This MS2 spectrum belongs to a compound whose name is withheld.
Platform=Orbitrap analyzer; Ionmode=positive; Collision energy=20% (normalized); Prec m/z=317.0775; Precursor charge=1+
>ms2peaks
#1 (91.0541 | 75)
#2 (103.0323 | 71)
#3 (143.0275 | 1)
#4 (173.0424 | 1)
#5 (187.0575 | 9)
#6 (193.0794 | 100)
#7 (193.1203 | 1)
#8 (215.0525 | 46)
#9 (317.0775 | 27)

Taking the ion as [M+H]+, the neutral mass is 317.0775 - 1.0073 = 316.0702 Da.
5 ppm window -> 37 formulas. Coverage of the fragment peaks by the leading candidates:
C16H16N2OS2 -0.6 ppm, 100%
C13H14F2N2O3S +2.9 ppm, 100%
C9H13FN8S2 +4.3 ppm, 84%
Rather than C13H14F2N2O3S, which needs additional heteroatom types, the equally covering C16H16N2OS2 is selected (-0.6 ppm, RDBE 10).
Fragment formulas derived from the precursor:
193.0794 C10H13N2S+, loss of C6H4OS
103.0323 C3H7N2S+, loss of C13H10OS
91.0541 C7H7+, loss of C9H10N2OS2; benzyl/tropylium
Bond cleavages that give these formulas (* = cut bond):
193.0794 *N1CCN=C1SCc1ccccc1
103.0323 *SC1=NCCN1*
91.0541 *Cc1ccccc1
Record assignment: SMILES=O=C(Cc1cccs1)N1CCN=C1SCc1ccccc1; formula=C16H16N2OS2
